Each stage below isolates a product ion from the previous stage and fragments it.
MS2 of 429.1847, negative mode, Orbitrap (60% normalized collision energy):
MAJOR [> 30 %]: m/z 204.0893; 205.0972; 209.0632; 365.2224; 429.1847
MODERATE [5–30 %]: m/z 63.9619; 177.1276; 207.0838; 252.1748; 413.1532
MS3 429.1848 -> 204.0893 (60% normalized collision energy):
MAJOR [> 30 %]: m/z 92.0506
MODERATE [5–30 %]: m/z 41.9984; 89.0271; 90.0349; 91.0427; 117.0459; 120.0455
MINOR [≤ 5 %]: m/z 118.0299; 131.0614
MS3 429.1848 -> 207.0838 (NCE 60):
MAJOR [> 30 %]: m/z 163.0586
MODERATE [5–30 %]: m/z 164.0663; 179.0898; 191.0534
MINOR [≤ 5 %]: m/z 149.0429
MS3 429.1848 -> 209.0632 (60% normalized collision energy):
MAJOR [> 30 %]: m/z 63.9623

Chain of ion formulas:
C23H29N2O4S- -(C12H17O2S)-> C11H12N2O2-
C23H29N2O4S- -(C11H14N2O3)-> C12H15OS-
C23H29N2O4S- -(C12H16N2O2)-> C11H13O2S-
Which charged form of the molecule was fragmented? [M-H]-
So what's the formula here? C23H30N2O4S
Best-matching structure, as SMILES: Cc1cc(C(C)(C)C)cc(S(=O)(=O)Nc2ccc(C(=O)N3CCOCC3)cc2)c1C
